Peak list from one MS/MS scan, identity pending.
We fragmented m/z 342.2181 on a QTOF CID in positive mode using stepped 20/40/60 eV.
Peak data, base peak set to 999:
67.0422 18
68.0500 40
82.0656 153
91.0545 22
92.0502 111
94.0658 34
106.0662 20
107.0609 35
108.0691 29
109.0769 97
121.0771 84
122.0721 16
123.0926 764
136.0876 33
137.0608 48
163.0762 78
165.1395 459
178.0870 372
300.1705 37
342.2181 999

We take [M+H]+, so the intact neutral weighs 342.2181 - 1.0073 = 341.2108 Da.
Of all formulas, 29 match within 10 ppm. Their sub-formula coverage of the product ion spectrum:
C13H27N9S -0.6 ppm, 98%
C20H27N3O2 +1.5 ppm, 100%
C15H28ClN7 +4.0 ppm, 100%
In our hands C20H27N3O2 and C15H28ClN7 covered the product ions equally; we went with C20H27N3O2 (+1.5 ppm, RDBE 9).
With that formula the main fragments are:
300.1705 C17H22N3O2+, loss of propene (C3H6)
178.0870 C10H12NO2+, loss of C10H16N2
165.1395 C10H17N2+, loss of C10H11NO2
163.0762 C10H11O2+, loss of C10H17N3
137.0608 C8H9O2+, loss of C12H19N3
123.0926 C7H11N2+, loss of C13H17NO2
121.0771 C7H9N2+, loss of C13H19NO2
109.0769 C6H9N2+, loss of C14H19NO2
92.0502 C6H6N+, loss of C14H22N2O2
Result: 5-({[1-(2,3-dihydro-1,4-benzodioxin-6-yl)ethyl]amino}methyl)-N-methyl-N-(propan-2-yl)pyridin-2-amine | C20H27N3O2 | c1nc(N(C)C(C)C)ccc1CNC(C)c1ccc2c(c1)OCCO2
